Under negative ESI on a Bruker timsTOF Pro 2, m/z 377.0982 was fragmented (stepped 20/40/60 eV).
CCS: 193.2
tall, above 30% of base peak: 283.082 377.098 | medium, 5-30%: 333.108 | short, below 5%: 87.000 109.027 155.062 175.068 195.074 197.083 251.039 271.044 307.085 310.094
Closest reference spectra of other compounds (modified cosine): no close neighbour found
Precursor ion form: [M-H]-
Formulas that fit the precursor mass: C16H13F3N6O2 (+0.7 ppm), C13H19F5N2O3S (+4.8 ppm), C17H18F4O5 (-9.4 ppm); 151 CHNOPSFCl formulas within 10 ppm
Which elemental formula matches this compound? C16H13F3N6O2
Can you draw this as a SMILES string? C(F)(F)(F)C1(c2nc(-c3cc(O)ncn3)no2)CCN(c2ccccn2)C1
